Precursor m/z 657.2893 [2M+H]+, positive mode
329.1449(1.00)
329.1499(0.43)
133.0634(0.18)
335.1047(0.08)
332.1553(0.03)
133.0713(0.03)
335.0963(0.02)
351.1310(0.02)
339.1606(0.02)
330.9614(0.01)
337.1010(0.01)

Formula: C16H19F3N2O2
Structural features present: amide, lactam, benzene ring, trifluoromethyl
Assigned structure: C1CN(CC(F)(F)F)C(=O)C1N(C)C(=O)c1c(C)cccc1C
Instrument: Bruker timsTOF Pro 2
Which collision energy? 20 eV
Collision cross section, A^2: 251.8
